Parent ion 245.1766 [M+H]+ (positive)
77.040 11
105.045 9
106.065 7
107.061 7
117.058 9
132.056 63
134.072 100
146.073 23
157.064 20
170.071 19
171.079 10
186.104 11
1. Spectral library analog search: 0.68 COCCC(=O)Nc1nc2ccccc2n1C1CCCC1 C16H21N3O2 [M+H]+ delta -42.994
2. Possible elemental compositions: C14H20N4 (+2.2 ppm), C11H21FN4O (-2.5 ppm), C13H25ClN2 (-5.3 ppm), C13H24O4 (+7.6 ppm)
3. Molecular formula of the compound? C14H20N4
4. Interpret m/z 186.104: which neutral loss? C3H9N
5. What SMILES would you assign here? C=C(C)CNCc1cnc2c(cnn2C(C)C)c1
6. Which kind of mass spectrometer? Bruker timsTOF Pro 2
7. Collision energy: 40 eV
8. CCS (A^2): 161.6
